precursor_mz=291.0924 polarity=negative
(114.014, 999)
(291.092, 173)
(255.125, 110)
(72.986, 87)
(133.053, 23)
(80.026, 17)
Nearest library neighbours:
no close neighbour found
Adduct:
[M-H]-
Q: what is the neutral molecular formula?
C13H16N4O2S
Composition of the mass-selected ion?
C13H15N4O2S-
Peak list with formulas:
114.014 C3H4N3S-
SMILES:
COCc1cccc(CNC(=O)Nc2nnc(C)s2)c1
MS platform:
Bruker timsTOF Pro 2
Which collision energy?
20/40/60 eV combined
CCS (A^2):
183.8
